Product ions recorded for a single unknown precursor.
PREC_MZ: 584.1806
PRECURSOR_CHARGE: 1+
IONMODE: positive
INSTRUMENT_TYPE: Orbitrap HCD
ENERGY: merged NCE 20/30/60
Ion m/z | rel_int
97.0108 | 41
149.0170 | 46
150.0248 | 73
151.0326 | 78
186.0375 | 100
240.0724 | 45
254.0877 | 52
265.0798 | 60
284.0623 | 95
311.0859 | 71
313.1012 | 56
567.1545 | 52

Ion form [M+H]+; neutral M computed as 584.1806 - 1.0073 = 583.1733.
With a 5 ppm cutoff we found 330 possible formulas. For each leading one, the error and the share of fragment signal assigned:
C29H31F5NO2PS 0.0 ppm, 100%
C28H28ClF2N7OS +0.1 ppm, 100%
C30H31ClF5NOS -0.3 ppm, 100%
C27H28F2N7O2PS +0.4 ppm, 100%
C31H29N5O3S2 +3.7 ppm, 100%
Result: C31H29N5O3S2 (+3.7 ppm, RDBE 20). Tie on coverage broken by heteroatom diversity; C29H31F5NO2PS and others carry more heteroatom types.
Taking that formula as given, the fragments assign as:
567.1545 C31H27N4O3S2+, loss of ammonia (H3N)
265.0798 C16H13N2S+, loss of C15H17N3O3S
186.0375 C11H8NS+, loss of C20H22N4O3S
151.0326 C7H7N2S+, loss of C24H23N3O3S
150.0248 C7H6N2S+, loss of C24H24N3O3S
149.0170 C7H5N2S+, loss of C24H25N3O3S
Portions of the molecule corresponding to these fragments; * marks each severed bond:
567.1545 *Cc1ccc(OCCCc2sc(-c3ccc4c(c3)C(=NNc3nc5ccccc5s3)CCC4)nc2C(=O)O)cc1
151.0326 *Nc1nc2ccccc2s1
150.0248 *Nc1nc2ccccc2s1
149.0170 *Nc1nc2ccccc2s1
We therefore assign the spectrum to NCc1ccc(OCCCc2sc(-c3ccc4c(c3)C(=NNc3nc5ccccc5s3)CCC4)nc2C(=O)O)cc1, a compound of formula C31H29N5O3S2.
To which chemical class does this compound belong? Benzenoids / Tetralins
